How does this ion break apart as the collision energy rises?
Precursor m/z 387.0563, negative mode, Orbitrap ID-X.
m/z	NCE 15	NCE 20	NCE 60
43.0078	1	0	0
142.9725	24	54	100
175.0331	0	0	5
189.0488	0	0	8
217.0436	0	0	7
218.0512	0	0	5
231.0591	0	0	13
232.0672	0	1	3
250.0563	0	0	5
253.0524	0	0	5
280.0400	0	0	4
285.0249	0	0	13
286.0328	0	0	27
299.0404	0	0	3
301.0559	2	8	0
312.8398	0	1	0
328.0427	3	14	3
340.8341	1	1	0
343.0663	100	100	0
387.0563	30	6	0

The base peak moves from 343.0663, C18H16ClN2OS-, at the lowest energy to 142.9725, C6H4ClS-, at the highest.
{"adduct": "[M-H]-", "formula": "C19H17ClN2O3S", "smiles": "CC(=O)Nc1cccc2c1c(Sc1ccc(Cl)cc1)c(C)n2CC(=O)O"}
